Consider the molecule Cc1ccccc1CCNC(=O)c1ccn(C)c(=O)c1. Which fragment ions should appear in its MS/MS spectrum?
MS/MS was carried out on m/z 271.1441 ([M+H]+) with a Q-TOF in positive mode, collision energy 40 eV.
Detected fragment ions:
moderate (5–30 %): [80.050 [C5H6N+]; 91.055 [C7H7+]; 108.045 [C6H6NO+]; 117.071 [C9H9+]; 136.040 [C7H6NO2+]; 153.067 [C7H9N2O2+]]
intense (> 30 %): [109.053 [C6H7NO+]; 119.086 [C9H11+]]
CCS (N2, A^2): 163.8
